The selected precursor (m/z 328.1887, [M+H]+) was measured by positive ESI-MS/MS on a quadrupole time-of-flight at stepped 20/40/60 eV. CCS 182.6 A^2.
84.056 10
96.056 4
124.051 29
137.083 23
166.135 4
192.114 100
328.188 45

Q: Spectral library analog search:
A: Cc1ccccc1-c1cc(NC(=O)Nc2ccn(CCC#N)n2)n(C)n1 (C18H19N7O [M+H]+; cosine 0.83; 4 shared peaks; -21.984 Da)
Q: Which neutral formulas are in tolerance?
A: C16H21N7O (+2.0 ppm), C15H25F4NO2 (-2.2 ppm), C14H31FNO2PS (+5.2 ppm); 31 CHNOPSFCl formulas within 10 ppm
Q: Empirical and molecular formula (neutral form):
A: C16H21N7O
Q: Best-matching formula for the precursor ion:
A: C16H22N7O+
Q: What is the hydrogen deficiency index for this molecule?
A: 10
Q: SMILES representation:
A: Cn1nc(C2CCCC2)cc1NC(=O)Nc1ccn(CCC#N)n1
